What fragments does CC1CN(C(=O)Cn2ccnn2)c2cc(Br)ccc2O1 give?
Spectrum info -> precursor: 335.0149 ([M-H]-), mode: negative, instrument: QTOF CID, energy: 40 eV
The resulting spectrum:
78.9198, 100;
108.0202, 74;
225.9859, 7
